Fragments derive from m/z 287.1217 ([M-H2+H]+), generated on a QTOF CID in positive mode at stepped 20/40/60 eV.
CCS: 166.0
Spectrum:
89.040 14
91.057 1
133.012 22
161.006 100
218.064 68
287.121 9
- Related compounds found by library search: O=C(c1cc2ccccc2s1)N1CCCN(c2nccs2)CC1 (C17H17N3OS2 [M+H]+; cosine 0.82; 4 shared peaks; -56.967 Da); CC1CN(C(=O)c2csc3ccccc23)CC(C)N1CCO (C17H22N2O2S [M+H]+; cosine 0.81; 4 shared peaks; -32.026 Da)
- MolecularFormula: C16H20N2OS
- Determine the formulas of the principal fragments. 218.064 C12H12NOS+; 161.006 C9H5OS+; 133.012 C8H5S+
- Assigned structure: c1ccc2cc(C(=O)NCC(C)N3CCCC3)sc2c1
- Which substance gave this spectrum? N-[2-(pyrrolidin-1-yl)propyl]-1-benzothiophene-2-carboxamide
